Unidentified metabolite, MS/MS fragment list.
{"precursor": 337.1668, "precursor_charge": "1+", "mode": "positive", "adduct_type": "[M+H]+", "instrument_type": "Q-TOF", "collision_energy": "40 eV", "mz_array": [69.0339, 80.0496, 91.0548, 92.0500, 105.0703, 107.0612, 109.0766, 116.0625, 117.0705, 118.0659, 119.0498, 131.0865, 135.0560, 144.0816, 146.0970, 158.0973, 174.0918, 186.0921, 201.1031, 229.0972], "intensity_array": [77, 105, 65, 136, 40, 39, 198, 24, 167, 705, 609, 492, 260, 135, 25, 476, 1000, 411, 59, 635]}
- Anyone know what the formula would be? C19H20N4O2
- Molecular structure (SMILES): c1cc(C)ccc1-c1nc(CCNC(=O)NCc2ccncc2)co1
